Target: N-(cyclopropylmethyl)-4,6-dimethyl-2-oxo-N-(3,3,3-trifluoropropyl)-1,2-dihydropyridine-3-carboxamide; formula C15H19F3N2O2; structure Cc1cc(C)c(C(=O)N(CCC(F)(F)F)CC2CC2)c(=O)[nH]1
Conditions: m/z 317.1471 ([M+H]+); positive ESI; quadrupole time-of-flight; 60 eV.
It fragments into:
67.054 6 C5H7+
77.039 14 C6H5+
78.034 8 C5H4N+
93.058 21 C6H7N+
94.066 100 C6H8N+
104.050 6 C7H6N+
122.061 5
131.061 10 C8H7N2+
149.071 7 C8H9N2O+
150.056 79 C8H8NO2+
